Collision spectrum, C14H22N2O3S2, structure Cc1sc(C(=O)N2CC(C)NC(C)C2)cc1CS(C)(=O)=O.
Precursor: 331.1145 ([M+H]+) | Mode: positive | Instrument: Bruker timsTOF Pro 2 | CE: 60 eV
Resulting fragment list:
+++ (>30%): m/z 110.019 [C6H6S+]
++ (5-30%): m/z 109.012 [C6H5S+] 138.014 [C7H6OS+] 137.006 [C7H5OS+]
+ (<5%): m/z 84.004
Ion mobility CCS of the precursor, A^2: 177.8
